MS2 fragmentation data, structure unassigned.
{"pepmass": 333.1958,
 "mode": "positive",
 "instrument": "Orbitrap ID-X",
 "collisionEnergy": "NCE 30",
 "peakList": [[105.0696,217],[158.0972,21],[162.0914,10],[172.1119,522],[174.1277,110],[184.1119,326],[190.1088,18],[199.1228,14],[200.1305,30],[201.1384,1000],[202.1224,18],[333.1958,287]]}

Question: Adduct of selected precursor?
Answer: [M+H]+
Question: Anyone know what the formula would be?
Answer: C22H24N2O
Question: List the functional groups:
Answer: amide, benzene ring, indole
Question: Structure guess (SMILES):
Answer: CCn1cc2c3c(cccc31)CN(C(=O)Cc1ccccc1C)CC2
Question: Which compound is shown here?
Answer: 1-(1-ETHYL-1,3,4,6-TETRAHYDRO-5H-AZEPINO[5,4,3-CD]INDOL-5-YL)-2-(2-METHYLPHENYL)-1-ETHANONE
